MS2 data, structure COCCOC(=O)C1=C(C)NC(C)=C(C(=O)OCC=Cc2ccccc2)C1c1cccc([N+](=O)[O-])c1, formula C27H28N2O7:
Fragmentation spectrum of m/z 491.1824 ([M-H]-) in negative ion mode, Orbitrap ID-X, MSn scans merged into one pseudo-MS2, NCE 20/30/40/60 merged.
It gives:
large, > 30 %: m/z 45.9931 [NO2-] 122.0240 [C6H4NO2-] 207.0682 224.0709 237.0660 [C14H9N2O2-]
medium, 5–30 %: m/z 92.0262 [C6H4O-] 149.0476 [C8H7NO2-] 192.0448 208.0396 [C13H6NO2-] 208.0969 [C11H14NO3-] 223.0631 236.0919 [C12H14NO4-] 324.1592 [C20H22NO3-] 357.1077 [C18H17N2O6-] 368.1488 [C21H22NO5-] 491.1808 [C27H27N2O7-]
small, ≤ 5 %: m/z 196.0760 [C13H10NO-] 206.0604 339.0975 [C18H15N2O5-] 340.1542 [C20H22NO4-]
